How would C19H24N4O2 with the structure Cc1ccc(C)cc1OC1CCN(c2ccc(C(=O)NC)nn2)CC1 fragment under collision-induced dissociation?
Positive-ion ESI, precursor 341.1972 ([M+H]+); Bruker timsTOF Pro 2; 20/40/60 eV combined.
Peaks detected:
Ion m/z = 79.0294 84.0811 108.0560 109.0635 120.0562 132.0811 134.0717 147.0690 162.1031 165.0777 177.0774 179.0929 188.0816 191.0934 205.1090 219.1246 282.1490 310.1554 341.1978
RA = 4 5 6 4 7 3 4 3 6 52 6 7 3 17 7 47 4 11 100
Ion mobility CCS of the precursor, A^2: 191.8
